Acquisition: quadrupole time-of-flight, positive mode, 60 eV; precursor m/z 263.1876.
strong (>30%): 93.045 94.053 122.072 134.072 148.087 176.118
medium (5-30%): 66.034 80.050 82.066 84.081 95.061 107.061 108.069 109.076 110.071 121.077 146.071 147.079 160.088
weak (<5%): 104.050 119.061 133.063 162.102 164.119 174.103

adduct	[M+H]+
formula	C14H22N4O
groups	tertiary amine, aniline nitrogen, morpholine, pyrrolidine, pyrimidine
smiles	Cc1cc(N2CCCC2CN2CCOCC2)ncn1
